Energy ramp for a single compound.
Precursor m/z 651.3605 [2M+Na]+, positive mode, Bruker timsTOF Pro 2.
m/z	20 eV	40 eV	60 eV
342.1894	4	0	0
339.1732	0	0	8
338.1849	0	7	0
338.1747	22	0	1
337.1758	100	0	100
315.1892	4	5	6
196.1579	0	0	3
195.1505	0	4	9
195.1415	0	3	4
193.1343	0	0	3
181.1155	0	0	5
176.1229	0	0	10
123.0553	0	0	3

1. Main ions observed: 337.1758 C16H22N6NaO+
2. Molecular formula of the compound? C16H22N6O
3. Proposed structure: Cc1nn(C)cc1C(=O)N1CCCC1c1ccc(N(C)C)nn1
